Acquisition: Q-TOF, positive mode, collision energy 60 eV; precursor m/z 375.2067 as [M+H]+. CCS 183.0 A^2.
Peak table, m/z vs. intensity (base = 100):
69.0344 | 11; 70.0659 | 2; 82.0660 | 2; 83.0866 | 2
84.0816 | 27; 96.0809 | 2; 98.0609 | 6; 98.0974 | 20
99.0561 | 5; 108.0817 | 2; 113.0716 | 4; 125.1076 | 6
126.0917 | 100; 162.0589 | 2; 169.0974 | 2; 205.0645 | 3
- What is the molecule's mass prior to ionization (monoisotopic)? 374.1988
- Determine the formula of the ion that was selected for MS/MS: C16H31N4O4S+
- Assign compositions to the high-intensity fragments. 126.0917 C7H12NO+; 98.0974 C6H12N+; 84.0816 C5H10N+
- Peak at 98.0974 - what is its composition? C6H12N+
- Which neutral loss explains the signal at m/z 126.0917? C9H19N3O3S
- Indicative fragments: 84.0816 = tetrahydropyridinium (piperidine type)
- Empirical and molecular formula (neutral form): C16H30N4O4S
- Anyone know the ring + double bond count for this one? 4
- Functional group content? lactam, sulfonamide, urea, piperidine
- Candidate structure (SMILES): C(C)(CN1CCCC1=O)NC(=O)N1CCC(N(CC)S(C)(=O)=O)CC1
